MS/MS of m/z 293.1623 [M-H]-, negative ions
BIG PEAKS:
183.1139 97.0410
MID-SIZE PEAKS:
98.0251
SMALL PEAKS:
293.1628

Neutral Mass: 294.1692
Candidate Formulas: C14H22N4O3 (+1.3 ppm), C12H24F2N4S (+2.0 ppm), C14H30O2S2 (+2.9 ppm), C12H19FN8 (-7.1 ppm), C12H21F3N4O (+9.6 ppm); 13 CHNOPSFCl formulas within 10 ppm
Formula: C14H22N4O3
Precursor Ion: C14H21N4O3-
Smiles: Cc1noc(CCNC(=O)C2CC(=O)N(CC(C)C)C2)n1
Name: N-[2-(3-methyl-1,2,4-oxadiazol-5-yl)ethyl]-1-(2-methylpropyl)-5-oxopyrrolidine-3-carboxamide
Instrument: Bruker timsTOF Pro 2
Collision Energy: 20 eV
Ccs: 178.3
